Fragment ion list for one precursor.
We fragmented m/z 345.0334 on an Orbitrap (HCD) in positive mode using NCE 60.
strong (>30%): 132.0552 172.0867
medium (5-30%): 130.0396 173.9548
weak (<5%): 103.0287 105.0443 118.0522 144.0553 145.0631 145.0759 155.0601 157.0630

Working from [M+H]+: M = 345.0334 - 1.0073 = 344.0261 Da.
Allowing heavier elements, C15H13BrN4O fits at -3.3 ppm (RDBE 11).
Fragment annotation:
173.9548 C5H5BrNO+, loss of C10H9N3
172.0867 C10H10N3+, loss of C5H4BrNO
132.0552 C7H6N3+, loss of C8H8BrNO
130.0396 C7H4N3+, loss of C8H10BrNO
Annotation: N#Cc1cc(N2CCC(Oc3ccncc3Br)C2)ccn1, C15H13BrN4O
